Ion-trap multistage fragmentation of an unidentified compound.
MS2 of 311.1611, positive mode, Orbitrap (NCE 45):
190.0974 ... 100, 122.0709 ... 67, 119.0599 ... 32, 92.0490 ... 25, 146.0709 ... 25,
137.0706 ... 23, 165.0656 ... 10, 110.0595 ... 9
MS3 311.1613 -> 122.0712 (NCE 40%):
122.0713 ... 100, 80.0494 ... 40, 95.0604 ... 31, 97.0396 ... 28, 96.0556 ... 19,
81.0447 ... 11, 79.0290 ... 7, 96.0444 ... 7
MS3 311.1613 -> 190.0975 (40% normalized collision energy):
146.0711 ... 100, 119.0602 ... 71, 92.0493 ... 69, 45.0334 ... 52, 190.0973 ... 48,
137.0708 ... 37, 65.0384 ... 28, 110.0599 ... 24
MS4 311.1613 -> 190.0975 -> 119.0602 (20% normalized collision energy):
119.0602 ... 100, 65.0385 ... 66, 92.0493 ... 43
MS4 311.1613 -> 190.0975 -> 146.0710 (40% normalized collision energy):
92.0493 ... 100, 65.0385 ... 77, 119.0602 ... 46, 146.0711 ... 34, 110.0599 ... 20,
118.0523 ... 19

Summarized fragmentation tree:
C16H19N6O+ -(C10H11N3O)-> C6H8N3+
C16H19N6O+ -(C6H7N3)-> C10H12N3O+ -(C3H5NO)-> C7H7N2+
C16H19N6O+ -(C6H7N3)-> C10H12N3O+ -(C2H4O)-> C8H8N3+
adduct: [M+H]+
formula: C16H18N6O
smiles: O=C(c1cc(C2CC2)ncn1)N1CCN(c2ncccn2)CC1
